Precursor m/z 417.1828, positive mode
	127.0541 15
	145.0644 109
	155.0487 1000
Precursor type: [M+H]+. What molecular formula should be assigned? C23H21FN6O. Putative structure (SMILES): c1cc(F)cc(-n2nnnc2CN2CCN(C(=O)c3cccc4ccccc34)CC2)c1. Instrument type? Orbitrap ID-X. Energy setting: NCE 60%.
